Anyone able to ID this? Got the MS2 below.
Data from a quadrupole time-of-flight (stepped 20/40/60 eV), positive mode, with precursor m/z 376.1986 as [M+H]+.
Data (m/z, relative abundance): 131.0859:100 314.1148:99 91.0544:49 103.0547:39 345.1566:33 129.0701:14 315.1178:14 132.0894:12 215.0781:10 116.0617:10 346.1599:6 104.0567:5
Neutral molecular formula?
C18H25N5O4
Compound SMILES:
CNC(=O)NC(=O)CN(CC(=O)NC(=O)NC)CC1(c2ccccc2)CC1
Name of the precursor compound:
3-methyl-1-[2-({2-[(methylcarbamoyl)amino]-2-oxoethyl}[(1-phenylcyclopropyl)methyl]amino)acetyl]urea
